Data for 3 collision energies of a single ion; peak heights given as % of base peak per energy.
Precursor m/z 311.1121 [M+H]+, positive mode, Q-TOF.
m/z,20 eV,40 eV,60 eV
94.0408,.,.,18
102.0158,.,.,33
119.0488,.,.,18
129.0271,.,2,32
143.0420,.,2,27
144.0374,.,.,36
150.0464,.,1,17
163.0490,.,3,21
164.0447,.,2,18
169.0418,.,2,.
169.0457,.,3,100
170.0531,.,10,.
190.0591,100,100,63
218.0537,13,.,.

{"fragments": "218.0537 C8H7F3N3O+; 190.0591 C7H7F3N3+; 164.0447 C5H5F3N3+; 150.0464 C7H5FN3+; 119.0488 C8H7O+", "formula": "C14H13F3N4O", "smiles": "CC(Nc1nccc(C(F)(F)F)n1)C(=O)Nc1ccccc1", "name": "N-phenyl-2-{[4-(trifluoromethyl)pyrimidin-2-yl]amino}propanamide"}
